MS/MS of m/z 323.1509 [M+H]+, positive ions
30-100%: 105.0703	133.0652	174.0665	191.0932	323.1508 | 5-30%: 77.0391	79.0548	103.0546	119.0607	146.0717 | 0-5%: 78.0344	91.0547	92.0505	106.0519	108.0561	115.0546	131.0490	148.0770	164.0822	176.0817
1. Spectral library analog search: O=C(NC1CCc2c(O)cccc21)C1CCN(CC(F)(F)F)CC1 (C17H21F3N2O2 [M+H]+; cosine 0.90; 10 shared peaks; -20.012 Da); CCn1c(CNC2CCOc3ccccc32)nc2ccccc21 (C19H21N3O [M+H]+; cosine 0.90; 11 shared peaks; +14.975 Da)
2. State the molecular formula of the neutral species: C18H18N4O2
3. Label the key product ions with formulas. 191.0932 C9H11N4O+; 174.0665 C9H8N3O+; 146.0717 C8H8N3+; 133.0652 C9H9O+; 105.0703 C8H9+; 103.0546 C8H7+; 79.0548 C6H7+; 77.0391 C6H5+
4. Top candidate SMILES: Cc1cc2ncc(C(=O)NC3CCOc4ccccc43)c(C)n2n1
5. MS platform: Bruker timsTOF Pro 2
6. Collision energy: stepped 20/40/60 eV
